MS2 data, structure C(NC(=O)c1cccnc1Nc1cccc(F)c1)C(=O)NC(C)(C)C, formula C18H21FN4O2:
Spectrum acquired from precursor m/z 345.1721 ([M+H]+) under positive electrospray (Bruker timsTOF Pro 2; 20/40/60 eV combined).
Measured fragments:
78.034:21[C5H4N+] 95.030:41[C6H4F+] 140.050:23 167.061:47[C11H7N2+] 186.059:31[C11H7FN2+] 187.067:44[C11H8FN2+] 188.056:24 215.062:999[C12H8FN2O+] 244.088:191[C13H11FN3O+] 272.083:99[C14H11FN3O2+] 289.110:40[C14H14FN4O2+] 345.173:284[C18H22FN4O2+]
